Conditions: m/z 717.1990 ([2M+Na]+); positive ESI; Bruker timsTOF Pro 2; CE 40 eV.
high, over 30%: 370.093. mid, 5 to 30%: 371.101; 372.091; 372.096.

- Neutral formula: C17H18ClN3O3
